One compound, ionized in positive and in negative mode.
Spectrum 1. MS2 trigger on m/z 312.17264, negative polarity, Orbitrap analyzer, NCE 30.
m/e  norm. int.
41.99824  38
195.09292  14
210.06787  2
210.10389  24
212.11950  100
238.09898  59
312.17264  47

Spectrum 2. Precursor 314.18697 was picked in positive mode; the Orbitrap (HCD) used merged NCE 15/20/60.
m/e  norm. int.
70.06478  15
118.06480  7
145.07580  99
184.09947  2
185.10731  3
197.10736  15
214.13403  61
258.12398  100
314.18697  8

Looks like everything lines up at 313.1799 from 312.17264 as [M-H]-, 313.1797 from 314.18697 as [M+H]+ neutral.
{"formula": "C18H23N3O2", "fragments": "from the [M+H]+ precursor, 258.12398 C14H16N3O2+, 214.13403 C13H16N3+, 197.10736 C13H13N2+, 145.07580 C9H9N2+, 70.06478 C4H8N+", "smiles": "CC(C)(C)OC(=O)N1CCCC1c1ncc(-c2ccccc2)[nH]1"}
